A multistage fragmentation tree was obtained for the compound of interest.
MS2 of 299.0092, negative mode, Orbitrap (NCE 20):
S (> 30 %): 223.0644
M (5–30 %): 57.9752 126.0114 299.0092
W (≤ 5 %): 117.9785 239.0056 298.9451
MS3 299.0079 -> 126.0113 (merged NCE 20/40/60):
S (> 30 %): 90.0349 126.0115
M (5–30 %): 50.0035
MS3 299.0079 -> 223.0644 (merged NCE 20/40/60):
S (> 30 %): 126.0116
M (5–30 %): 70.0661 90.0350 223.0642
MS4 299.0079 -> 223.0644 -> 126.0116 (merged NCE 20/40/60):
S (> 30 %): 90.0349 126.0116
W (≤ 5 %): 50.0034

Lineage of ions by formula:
C12H12ClN2OS2- -(C6H7NOS2)-> C6H5ClN-
ADDUCT	[M-H]-
FORMULA	C12H13ClN2OS2
SMILES	O=C(CCSC1=NCCS1)Nc1ccccc1Cl
NAME	N-(2-chlorophenyl)-3-(4,5-dihydro-1,3-thiazol-2-ylsulfanyl)propanamide
